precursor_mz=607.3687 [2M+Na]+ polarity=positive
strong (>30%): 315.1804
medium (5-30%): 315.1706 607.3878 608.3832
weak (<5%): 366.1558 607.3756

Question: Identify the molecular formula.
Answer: C15H24N4O2
Question: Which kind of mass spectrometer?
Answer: Bruker timsTOF Pro 2
Question: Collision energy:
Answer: 20 eV
Question: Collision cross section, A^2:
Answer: 256.7
